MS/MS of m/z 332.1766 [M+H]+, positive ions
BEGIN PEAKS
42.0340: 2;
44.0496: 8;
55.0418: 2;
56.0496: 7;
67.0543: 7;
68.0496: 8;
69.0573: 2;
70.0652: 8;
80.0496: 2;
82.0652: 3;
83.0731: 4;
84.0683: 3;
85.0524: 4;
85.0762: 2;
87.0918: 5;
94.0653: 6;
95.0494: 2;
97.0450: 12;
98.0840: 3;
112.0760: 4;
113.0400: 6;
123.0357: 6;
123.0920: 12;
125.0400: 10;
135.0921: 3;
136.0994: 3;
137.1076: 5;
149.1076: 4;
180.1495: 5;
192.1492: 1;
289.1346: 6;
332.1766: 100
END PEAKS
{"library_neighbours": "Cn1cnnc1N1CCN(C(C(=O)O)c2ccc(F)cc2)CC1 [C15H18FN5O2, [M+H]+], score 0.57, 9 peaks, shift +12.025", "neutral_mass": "331.1696", "candidate_formulas": "C18H22FN3O2 (-0.9 ppm), C21H21N3O (+2.6 ppm), C11H19F2N9O (+3.8 ppm); 17 CHNOPSFCl formulas within 5 ppm", "formula": "C18H22FN3O2", "precursor_ion": "C18H23FN3O2+", "fragments": "125.0400 C7H6FO+, 123.0920 C7H11N2+, 97.0450 C6H6F+, 70.0652 C4H8N+, 68.0496 C4H6N+, 67.0543 C5H7+, 56.0496 C3H6N+, 44.0496 C2H6N+", "smiles": "N#CC1CCC(N2CCN(C(=O)COc3ccc(F)cc3)CC2)C1", "instrument": "Orbitrap ID-X", "collision_energy": "NCE 15/20/30/60 merged"}
